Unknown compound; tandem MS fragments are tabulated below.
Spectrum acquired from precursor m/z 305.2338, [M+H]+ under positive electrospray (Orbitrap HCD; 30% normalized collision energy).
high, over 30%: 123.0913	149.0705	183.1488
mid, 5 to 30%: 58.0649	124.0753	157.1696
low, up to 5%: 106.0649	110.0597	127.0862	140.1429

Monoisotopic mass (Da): 304.2263. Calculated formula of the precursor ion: C17H29N4O+. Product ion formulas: 183.1488 C10H19N2O+; 149.0705 C8H9N2O+; 123.0913 C7H11N2+. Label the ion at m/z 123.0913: C7H11N2+. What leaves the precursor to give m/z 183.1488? C7H10N2. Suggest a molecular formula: C17H28N4O. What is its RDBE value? 6. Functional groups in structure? secondary amine; urea; pyridine; piperidine. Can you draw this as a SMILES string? Cc1cccnc1CNC(=O)NC1CC(C)(C)NC(C)(C)C1.
